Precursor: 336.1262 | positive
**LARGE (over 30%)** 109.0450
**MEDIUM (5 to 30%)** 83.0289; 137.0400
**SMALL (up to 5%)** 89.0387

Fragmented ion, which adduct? [M+H]+. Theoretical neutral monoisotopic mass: 335.1182. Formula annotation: C18H14FN5O. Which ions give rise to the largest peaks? 137.0400 C8H6FO+, 109.0450 C7H6F+. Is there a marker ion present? 109.0450 = fluorobenzyl. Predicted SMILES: Cc1nc(NC(=O)c2ccc(C)c(F)c2)n(-c2ccc(C#N)cc2)n1. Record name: N-[1-(4-cyanophenyl)-3-methyl-1H-1,2,4-triazol-5-yl]-3-fluoro-4-methylbenzamide. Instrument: Bruker timsTOF Pro 2. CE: 60 eV. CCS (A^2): 183.6.
